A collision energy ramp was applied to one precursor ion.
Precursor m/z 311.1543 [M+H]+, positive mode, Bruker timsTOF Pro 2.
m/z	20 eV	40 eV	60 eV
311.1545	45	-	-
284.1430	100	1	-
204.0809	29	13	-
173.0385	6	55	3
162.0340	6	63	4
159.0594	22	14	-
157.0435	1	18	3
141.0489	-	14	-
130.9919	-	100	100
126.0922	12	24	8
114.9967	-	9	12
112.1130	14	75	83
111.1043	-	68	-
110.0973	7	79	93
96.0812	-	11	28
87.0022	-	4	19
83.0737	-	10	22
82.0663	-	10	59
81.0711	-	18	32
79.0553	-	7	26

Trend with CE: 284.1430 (C13H22N3O2S+) dominant early, 130.9919 (C3H3N2O2S+) dominant late.
Q: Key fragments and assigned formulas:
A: 284.1430 C13H22N3O2S+; 204.0809 C7H14N3O2S+; 159.0594 C6H11N2OS+; 157.0435 C6H9N2OS+; 141.0489 C6H9N2S+; 130.9919 C3H3N2O2S+; 114.9967 C3H3N2OS+; 112.1130 C7H14N+
Q: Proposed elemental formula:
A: C14H22N4O2S
Q: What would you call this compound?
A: N-(1-cyanocyclohexyl)-N-methyl-1-(propan-2-yl)-1H-imidazole-4-sulfonamide
Q: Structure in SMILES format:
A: C(C)(C)n1cnc(S(=O)(=O)N(C)C2(C#N)CCCCC2)c1
